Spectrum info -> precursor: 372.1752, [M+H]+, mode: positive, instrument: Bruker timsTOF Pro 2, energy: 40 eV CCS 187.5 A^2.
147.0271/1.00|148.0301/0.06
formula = C20H25N3O2S
groups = secondary amine, benzene ring, thiophene
smiles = CC(C)c1noc(C(NCc2csc3ccccc23)C2CCOCC2)n1
